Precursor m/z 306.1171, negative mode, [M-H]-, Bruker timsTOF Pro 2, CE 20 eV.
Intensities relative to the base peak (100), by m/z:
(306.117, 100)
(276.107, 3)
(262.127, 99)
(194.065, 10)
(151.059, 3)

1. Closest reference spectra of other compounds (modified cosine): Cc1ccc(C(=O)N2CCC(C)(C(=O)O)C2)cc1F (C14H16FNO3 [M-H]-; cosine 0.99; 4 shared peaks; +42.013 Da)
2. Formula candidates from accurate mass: C16H21NO3S (+0.5 ppm), C11H16F3N5O2 (-4.0 ppm), C8H18ClN9O2 (-9.2 ppm); 32 CHNOPSFCl formulas within 10 ppm
3. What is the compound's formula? C16H21NO3S
4. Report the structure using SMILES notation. CCSCc1ccc(C(=O)N2CCC(C)(C(=O)O)C2)cc1
